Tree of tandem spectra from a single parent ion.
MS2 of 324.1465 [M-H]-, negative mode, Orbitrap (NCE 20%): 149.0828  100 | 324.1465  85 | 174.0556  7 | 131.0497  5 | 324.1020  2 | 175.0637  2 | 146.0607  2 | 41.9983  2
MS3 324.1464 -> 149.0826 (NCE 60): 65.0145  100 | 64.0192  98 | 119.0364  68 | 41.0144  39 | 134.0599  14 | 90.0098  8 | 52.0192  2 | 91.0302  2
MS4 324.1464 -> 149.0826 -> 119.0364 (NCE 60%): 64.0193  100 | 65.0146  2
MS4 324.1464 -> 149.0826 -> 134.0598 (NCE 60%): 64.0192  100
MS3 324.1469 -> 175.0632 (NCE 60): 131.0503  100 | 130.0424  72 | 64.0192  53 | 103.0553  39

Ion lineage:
C17H18N5O2- -(C10H9NO2)-> C7H9N4- -(C2H6)-> C5H3N4-
C17H18N5O2- -(C10H9NO2)-> C7H9N4- -(CH3)-> C6H6N4-
C17H18N5O2- -(C9H11NO)-> C8H7N4O-
{"formula": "C17H19N5O2", "smiles": "Oc1cccc2c1C(C(=O)Nc1[nH]nc3c1c(CC)nn3C)CC2"}
